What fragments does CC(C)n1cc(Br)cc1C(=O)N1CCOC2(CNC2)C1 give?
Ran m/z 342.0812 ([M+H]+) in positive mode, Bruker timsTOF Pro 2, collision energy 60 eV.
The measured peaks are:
{(92.934 8); (116.933 9); (143.945 69); (157.960 5); (171.939 100); (213.986 4)}
Collision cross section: 168.7
